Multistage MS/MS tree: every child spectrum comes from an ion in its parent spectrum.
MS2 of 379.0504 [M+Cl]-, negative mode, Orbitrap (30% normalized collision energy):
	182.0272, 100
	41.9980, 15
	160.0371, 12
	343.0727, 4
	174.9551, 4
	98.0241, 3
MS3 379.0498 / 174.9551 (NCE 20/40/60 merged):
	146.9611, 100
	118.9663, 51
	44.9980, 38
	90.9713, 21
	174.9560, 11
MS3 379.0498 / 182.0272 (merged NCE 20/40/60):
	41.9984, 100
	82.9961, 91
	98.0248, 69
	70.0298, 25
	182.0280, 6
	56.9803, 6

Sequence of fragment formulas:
C15H15ClF3N2O2S-, minus C7H7ClF3N gives C8H8NO2S-
Q: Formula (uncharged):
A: C15H15F3N2O2S
Q: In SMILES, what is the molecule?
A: CC(O)(CNC(=O)Nc1cccc(C(F)(F)F)c1)c1cccs1
